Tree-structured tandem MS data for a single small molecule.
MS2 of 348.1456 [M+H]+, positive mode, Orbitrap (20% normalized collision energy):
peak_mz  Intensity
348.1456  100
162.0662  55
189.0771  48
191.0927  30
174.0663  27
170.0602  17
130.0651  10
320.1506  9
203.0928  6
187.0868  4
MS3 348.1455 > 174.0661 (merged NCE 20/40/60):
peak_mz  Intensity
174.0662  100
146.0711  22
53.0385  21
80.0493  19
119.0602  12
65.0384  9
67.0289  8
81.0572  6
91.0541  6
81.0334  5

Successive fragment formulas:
C19H18N5O2+ -(C10H10N2O)-> C9H8N3O+
Q: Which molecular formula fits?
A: C19H17N5O2
Q: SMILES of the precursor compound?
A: N1(C(=O)Cc2c[nH]c3ccccc23)CCc2nc3cc[nH]n3c(=O)c2C1
